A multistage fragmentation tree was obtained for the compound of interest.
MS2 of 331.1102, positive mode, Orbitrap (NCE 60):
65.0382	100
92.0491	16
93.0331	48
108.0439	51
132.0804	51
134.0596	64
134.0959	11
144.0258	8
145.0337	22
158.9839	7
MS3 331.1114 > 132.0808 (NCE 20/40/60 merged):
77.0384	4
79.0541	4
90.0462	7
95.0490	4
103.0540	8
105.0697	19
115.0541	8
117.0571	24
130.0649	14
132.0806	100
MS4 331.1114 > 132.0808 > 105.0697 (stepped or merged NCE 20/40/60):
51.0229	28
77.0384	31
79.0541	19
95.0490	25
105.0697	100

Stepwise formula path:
C17H19N2O3S+ -(C8H9NO3S)-> C9H10N+ -(CHN)-> C8H9+
- What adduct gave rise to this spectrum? [M+H]+
- Suggest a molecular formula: C17H18N2O3S
- Report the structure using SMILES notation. CC(=O)Nc1ccc(S(=O)(=O)N2CCc3ccccc3C2)cc1
